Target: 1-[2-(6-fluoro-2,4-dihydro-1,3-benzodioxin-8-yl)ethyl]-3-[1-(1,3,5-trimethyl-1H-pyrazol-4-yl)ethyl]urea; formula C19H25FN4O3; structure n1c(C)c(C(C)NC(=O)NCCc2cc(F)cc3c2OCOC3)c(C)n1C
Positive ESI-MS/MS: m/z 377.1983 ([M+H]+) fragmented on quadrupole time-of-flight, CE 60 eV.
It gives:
70.029 2
80.050 3
81.057 4
96.081 2
109.076 3
111.092 28
122.084 4
123.061 5
137.108 100
151.056 7
180.113 5
